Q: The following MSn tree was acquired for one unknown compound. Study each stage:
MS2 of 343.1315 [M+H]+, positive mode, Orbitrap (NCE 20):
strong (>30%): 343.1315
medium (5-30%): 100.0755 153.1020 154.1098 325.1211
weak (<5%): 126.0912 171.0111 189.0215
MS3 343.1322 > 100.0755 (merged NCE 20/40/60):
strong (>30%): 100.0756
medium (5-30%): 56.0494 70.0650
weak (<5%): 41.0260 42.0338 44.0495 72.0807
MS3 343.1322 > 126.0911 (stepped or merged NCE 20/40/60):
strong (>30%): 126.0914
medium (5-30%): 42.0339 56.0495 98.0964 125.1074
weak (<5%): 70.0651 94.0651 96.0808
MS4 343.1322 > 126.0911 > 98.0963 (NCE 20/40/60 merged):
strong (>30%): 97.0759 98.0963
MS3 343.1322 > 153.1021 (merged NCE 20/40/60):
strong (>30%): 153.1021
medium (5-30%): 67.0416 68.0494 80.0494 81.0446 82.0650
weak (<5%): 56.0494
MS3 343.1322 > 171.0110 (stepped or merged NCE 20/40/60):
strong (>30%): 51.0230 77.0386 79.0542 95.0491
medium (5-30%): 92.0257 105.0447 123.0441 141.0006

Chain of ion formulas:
C15H23N2O5S+ -(C10H13NO4S)-> C5H10NO+
C15H23N2O5S+ -(C8H11NO4S)-> C7H12NO+ -(CO)-> C6H12N+
C15H23N2O5S+ -(C7H10O4S)-> C8H13N2O+
C15H23N2O5S+ -(C8H16N2O2)-> C7H7O3S+
formula: C15H22N2O5S
smiles: C1(O)CN(S(=O)(=O)c2ccccc2OC)CC1N1CCOCC1
